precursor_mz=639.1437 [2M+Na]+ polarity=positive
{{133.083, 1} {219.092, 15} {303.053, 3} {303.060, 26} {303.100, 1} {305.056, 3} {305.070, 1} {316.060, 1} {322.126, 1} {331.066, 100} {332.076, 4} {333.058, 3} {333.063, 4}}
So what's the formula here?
C13H16N4OS2
Give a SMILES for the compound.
Cc1nc2c(s1)CCCC2CN(C)C(=O)c1csnn1
MS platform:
Bruker timsTOF Pro 2
Which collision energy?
40 eV
Collision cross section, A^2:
235.2
